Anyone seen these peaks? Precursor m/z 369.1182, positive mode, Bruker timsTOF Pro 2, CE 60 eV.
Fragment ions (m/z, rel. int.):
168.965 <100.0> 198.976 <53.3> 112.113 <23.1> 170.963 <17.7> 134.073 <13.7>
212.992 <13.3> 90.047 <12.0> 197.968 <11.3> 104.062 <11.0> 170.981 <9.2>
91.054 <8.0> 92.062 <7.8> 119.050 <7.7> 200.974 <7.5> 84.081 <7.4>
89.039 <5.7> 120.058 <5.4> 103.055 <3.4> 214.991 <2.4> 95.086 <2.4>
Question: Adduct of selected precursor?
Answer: [M+H]+
Question: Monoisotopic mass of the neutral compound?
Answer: 368.1099
Question: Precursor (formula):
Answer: C17H26BrN2O2+
Question: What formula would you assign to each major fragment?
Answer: 198.976 C8H8BrO+; 168.965 C7H6Br+; 112.113 C7H14N+
Question: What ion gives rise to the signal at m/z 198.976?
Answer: C8H8BrO+
Question: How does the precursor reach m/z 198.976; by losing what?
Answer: C9H18N2O
Question: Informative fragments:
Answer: 91.054 = benzyl/tropylium
Question: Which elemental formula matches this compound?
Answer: C17H25BrN2O2
Question: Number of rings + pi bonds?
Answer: 6
Question: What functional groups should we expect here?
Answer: amide, methoxy, primary amine, benzene ring, piperidine, aryl bromide
Question: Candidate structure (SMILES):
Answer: COc1ccc(Br)cc1CCC(=O)N1CCCC(C(C)N)C1
